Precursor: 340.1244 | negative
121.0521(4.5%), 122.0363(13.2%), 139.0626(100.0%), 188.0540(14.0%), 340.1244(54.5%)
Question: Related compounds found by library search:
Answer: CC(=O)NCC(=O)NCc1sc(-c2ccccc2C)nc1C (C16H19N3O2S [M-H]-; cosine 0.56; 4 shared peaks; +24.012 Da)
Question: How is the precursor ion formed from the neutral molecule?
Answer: [M-H]-
Question: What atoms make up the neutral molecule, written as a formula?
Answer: C17H19N5OS
Question: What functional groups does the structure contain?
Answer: amide, benzene ring, piperidine, thiazole
Question: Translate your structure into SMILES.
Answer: O=C(CCc1nnc[nH]1)N1CCCC(c2nc3ccccc3s2)C1
Question: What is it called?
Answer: 1-[3-(1,3-benzothiazol-2-yl)piperidin-1-yl]-3-(4H-1,2,4-triazol-3-yl)propan-1-one
Question: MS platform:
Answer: Bruker timsTOF Pro 2
Question: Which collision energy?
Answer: 20 eV
Question: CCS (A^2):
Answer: 184.4
